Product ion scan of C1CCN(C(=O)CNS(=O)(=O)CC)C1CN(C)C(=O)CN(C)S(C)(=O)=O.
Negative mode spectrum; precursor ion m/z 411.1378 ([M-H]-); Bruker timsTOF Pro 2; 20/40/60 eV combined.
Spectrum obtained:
           m/z    intensity %
-----------------------------
      411.1387             46
      331.1453            100
      262.1242             55
      231.0804              3
       99.0559              2
       93.0016              7
       78.9864             99
       63.9629             11
Collision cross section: 190.5
